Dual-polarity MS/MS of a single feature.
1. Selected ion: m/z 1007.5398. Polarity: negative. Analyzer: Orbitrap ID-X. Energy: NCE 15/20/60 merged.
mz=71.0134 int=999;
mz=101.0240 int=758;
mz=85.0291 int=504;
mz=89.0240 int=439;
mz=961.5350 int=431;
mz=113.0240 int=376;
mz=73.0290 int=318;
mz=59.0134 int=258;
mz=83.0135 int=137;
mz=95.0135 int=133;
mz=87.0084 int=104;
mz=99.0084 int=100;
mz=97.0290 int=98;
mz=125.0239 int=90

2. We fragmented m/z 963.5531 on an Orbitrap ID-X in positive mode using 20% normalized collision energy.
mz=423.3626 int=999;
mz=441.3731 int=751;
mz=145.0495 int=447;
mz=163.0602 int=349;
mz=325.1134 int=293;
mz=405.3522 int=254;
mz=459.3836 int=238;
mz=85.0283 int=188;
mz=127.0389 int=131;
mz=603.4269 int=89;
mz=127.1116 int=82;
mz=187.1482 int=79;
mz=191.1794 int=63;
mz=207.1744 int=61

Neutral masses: 962.5416 from 1007.5398 as [M+HCOO]-, 962.5458 from 963.5531 as [M+H]+.
Question: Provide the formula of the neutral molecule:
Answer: C48H82O19
Question: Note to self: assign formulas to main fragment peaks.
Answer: from the [M+HCOO]- precursor, 961.5350 C48H81O19-; 101.0240 C4H5O3-; 89.0240 C3H5O3-; 85.0291 C4H5O2-; 71.0134 C3H3O2-
Question: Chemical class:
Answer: Lipids and lipid-like molecules > Steroids and steroid derivatives > Steroidal glycosides
Question: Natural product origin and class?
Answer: Terpenoids; Triterpenoids; Cucurbitane triterpenoids
Question: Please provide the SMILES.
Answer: C1(O)CC2(C)C(C(C)CCC(OC3OC(COC4OC(CO)C(O)C(O)C4O)C(O)C(O)C3O)C(C)(C)O)CCC2(C)C2CC=C3C(CCC(OC4OC(CO)C(O)C(O)C4O)C3(C)C)C12C
Question: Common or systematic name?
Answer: Mogroside III
